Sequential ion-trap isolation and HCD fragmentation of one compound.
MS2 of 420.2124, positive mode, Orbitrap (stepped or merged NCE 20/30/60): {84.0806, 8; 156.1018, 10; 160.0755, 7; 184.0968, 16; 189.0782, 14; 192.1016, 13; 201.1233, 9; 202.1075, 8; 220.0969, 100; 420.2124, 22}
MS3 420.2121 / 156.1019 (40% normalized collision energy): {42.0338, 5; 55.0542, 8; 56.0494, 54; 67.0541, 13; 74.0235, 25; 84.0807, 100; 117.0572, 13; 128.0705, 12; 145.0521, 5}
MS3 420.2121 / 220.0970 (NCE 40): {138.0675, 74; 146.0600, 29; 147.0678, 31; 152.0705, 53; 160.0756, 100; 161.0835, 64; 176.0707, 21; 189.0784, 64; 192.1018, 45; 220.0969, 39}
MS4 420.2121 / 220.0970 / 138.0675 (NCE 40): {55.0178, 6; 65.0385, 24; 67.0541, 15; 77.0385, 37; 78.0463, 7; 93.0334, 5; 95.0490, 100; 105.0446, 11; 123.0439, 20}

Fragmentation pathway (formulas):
C21H30N3O6+, minus C13H16N2O4 gives C8H14NO2+
C21H30N3O6+, minus C9H16N2O3 gives C12H14NO3+, minus C4H4NO gives C8H10O2+
- Adduct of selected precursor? [M+H]+
- Suggest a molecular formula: C21H29N3O6
- Assigned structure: CCOC(=O)C1CCN(C(=O)NC2CC(=O)N(c3ccc(OC)c(OC)c3)C2)CC1
